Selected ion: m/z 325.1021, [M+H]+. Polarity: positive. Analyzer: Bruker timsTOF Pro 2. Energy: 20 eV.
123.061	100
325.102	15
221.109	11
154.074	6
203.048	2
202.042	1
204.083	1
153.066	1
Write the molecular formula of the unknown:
C15H17FN2O3S
SMILES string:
Cc1cc(NC(=O)C(C)S(=O)Cc2ccc(C)c(F)c2)on1
